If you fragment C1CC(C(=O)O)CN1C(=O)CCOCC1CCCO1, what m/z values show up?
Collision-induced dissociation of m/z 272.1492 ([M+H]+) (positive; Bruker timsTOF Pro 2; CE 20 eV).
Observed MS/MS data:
large (30-100%):
272.1500, 170.0817, 188.0926, 116.0711, 85.0649
medium (5-30%):
98.0601
small (0-5%):
142.0506, 157.0860, 67.0548
Collision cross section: 159.9
